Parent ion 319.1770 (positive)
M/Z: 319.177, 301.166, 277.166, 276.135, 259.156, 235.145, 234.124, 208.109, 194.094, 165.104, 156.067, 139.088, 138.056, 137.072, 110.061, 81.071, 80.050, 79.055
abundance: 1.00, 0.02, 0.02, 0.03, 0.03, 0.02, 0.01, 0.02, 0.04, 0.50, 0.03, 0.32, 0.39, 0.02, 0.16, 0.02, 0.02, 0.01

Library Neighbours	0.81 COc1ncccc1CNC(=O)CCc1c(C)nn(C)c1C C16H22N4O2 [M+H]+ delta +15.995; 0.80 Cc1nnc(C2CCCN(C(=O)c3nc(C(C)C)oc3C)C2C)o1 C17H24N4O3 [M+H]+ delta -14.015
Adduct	[M+H]+
Formula	C16H22N4O3
Fragments	194.094 C9H12N3O2+; 165.104 C9H13N2O+; 139.088 C7H11N2O+; 138.056 C7H8NO2+; 110.061 C6H8NO+
Groups	amide; piperidine
Smiles	CCCc1nc(C(=O)N2CCCC(c3nnc(C)o3)C2C)co1
Instrument	Bruker timsTOF Pro 2
Collision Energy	20/40/60 eV combined
Ccs	177.0
